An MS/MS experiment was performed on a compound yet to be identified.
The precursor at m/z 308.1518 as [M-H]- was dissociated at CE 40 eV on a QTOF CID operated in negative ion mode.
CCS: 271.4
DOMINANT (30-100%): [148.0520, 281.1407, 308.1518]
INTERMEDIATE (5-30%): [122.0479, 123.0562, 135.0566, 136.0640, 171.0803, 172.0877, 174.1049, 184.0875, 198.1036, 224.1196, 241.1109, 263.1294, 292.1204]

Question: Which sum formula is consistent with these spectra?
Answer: C17H19N5O
Question: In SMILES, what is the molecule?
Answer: Cc1nc(O)c2c(n1)CN(c1nc(C3CC3)nc3c1CCC3)C2
